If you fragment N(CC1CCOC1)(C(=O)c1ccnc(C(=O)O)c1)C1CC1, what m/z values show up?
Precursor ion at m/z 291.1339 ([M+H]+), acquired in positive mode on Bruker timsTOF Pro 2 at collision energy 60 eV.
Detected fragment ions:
**mid, 5-30%** 80.0500 [C5H6N+]	89.0390	116.0501 [C8H6N+]	146.0607 [C9H8NO+]
**high, 30-100%** 78.0342 [C5H4N+]	91.0547 [C7H7+]	117.0581 [C8H7N+]	118.0651 [C8H8N+]
Ion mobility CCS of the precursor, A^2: 167.0
